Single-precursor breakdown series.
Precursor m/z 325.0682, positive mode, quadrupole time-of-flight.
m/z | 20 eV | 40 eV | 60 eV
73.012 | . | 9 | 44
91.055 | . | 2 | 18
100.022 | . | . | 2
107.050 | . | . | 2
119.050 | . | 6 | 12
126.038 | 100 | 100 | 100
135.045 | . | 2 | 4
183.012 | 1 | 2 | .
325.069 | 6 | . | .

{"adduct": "[M+H]+", "fragments": "126.038 C6H8NS+; 119.050 C8H7O+; 91.055 C7H7+", "formula": "C14H16N2O3S2", "smiles": "Cc1cnc(C(C)NS(=O)(=O)c2ccc3c(c2)CCO3)s1"}
